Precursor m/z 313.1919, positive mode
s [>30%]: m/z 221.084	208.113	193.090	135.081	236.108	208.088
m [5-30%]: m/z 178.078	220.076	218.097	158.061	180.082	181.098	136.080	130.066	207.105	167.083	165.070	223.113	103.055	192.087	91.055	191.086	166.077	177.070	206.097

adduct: [M+H]+
neutral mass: 312.1838
candidate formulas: C11H26ClFN6O (+1.8 ppm), C10H26FN6O2P (+2.4 ppm), C19H24N2O2 (+2.7 ppm), C16H28ClF3 (+4.7 ppm), C14H25ClN6 (+5.4 ppm); 25 CHNOPSFCl formulas within 10 ppm
formula: C19H24N2O2
fragments: 236.108 C16H14NO+, 221.084 C15H11NO+, 220.076 C15H10NO+, 218.097 C16H12N+, 208.113 C15H14N+, 208.088 C15H12O+, 193.090 C14H11N+, 135.081 C9H11O+
smiles: COC(C)(C(=O)Nc1cccc(CN(C)C)c1)c1ccccc1
instrument: Bruker timsTOF Pro 2
collision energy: 40 eV
ccs: 186.0
